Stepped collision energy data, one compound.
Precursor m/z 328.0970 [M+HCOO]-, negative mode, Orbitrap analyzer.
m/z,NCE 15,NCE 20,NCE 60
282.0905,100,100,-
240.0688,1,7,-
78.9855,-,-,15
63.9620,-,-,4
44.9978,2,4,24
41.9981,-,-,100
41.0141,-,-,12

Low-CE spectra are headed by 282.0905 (C12H16N3O3S-); high-CE spectra are headed by 41.9981 (CNO-).
Major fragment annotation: 282.0905 C12H16N3O3S-, 78.9855 CH3O2S-, 41.9981 CNO-, 41.0141 CHN2-
Empirical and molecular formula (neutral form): C12H17N3O3S
Elucidated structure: CC(C)c1ccc(C(=O)N=C(N)N)cc1S(C)(=O)=O
